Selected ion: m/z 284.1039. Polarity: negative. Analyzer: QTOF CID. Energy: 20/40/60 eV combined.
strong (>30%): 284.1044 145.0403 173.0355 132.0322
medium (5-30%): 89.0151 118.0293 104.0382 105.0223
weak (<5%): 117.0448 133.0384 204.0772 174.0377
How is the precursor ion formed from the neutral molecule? [M-H]-. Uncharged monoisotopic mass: 285.1113. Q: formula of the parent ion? C15H14N3O3-. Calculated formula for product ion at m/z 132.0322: C7H4N2O-. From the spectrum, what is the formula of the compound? C15H15N3O3. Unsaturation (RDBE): 10. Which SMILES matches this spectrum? Cc1ccn(CC(=O)N(C)Cc2ccco2)c(=O)c1C#N.
